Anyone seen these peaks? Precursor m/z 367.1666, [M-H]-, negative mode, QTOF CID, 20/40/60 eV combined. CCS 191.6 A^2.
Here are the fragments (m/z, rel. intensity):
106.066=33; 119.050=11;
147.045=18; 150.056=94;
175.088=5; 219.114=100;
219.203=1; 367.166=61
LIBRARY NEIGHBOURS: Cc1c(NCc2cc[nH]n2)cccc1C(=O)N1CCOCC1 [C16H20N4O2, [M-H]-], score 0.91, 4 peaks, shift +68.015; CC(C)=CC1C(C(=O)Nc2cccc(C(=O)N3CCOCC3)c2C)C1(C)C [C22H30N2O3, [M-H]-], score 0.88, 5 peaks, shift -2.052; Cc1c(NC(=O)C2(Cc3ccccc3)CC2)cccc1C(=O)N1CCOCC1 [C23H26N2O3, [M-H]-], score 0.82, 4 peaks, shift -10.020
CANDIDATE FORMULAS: C21H30ClFS (-0.5 ppm), C21H24N2O4 (+0.7 ppm), C22H25FN2S (+4.4 ppm), C21H24F4O (-6.7 ppm), C11H23ClF2N10 (-6.8 ppm); 69 CHNOPSFCl formulas within 10 ppm
FORMULA: C21H24N2O4
FRAGMENTS: 219.114 C12H15N2O2-; 147.045 C9H7O2-; 106.066 C7H8N-
SMILES: Cc1c(NC(=O)CCc2ccccc2O)cccc1C(=O)N1CCOCC1
NAME: 3-(2-hydroxyphenyl)-N-[2-methyl-3-(morpholine-4-carbonyl)phenyl]propanamide
